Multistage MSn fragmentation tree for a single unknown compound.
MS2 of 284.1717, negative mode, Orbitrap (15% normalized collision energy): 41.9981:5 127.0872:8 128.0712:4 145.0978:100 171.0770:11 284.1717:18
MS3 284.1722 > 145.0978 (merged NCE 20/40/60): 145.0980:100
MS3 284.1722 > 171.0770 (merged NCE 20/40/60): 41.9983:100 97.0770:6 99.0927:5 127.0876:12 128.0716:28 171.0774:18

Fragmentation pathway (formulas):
C12H22N5O3- -(C6H9N3O)-> C6H13N2O2-
C12H22N5O3- -(C5H11N3)-> C7H11N2O3-
ADDUCT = [M-H]-
FORMULA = C12H23N5O3
SMILES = CC1(CCCNC(=O)NCCCCC(N)C(=O)O)N=N1
NAME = DiZPK
